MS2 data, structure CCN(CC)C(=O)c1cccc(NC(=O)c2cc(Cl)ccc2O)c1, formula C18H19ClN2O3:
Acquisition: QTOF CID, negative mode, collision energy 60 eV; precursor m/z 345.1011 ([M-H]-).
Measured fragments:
- above 30% of base peak: 91.0430; 126.9960; 191.1187
- 5-30%: 91.0194; 92.0512; 118.0666; 124.9798; 163.0886; 163.1240; 245.0229
- below 5%: 125.9876; 162.0800; 191.1293
CCS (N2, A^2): 185.8
